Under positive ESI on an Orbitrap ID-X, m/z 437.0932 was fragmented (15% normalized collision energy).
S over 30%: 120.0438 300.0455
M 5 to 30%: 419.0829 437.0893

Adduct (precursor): [M+H]+
Which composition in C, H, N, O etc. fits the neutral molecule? C20H21ClN2O5S
Notes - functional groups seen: carboxylic acid; amide; sulfonamide; benzene ring; aryl chloride
Structure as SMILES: C1CCCCCN1S(=O)(=O)c1ccc(Cl)c(C(=O)Nc2ccccc2C(=O)O)c1
